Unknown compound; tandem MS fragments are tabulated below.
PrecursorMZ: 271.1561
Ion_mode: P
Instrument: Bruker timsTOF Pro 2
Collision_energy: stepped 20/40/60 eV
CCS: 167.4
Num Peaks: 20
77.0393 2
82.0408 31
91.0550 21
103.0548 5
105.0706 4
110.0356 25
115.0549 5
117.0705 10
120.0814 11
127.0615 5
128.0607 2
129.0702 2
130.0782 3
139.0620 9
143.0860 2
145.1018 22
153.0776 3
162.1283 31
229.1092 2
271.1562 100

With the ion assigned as [M+H]+, the free molecule has mass 271.1561 - 1.0073 = 270.1488.
16 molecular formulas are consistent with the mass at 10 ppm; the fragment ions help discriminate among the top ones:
C12H19FN4O2 -1.4 ppm, 94%
C15H18N4O +2.8 ppm, 99%
C8H15FN10 +8.5 ppm, 77%
C12H22N4OS -9.7 ppm, 94%
Scoring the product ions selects C15H18N4O (mass error +2.8 ppm, RDBE 9).
Interpreting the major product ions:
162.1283 C11H16N+, loss of C4H3N3O
145.1018 C11H13+, loss of C4H6N4O
120.0814 C8H10N+, loss of C7H9N3O
117.0705 C9H9+, loss of C6H10N4O
110.0356 C4H4N3O+, loss of C11H15N
91.0550 C7H7+, loss of C8H12N4O; benzyl/tropylium
82.0408 C3H4N3+, loss of C12H15NO
Pretty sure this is CC1CC(c2ccccc2)CN1C(=O)Cc1nc[nH]n1 - formula checks out as C15H18N4O.
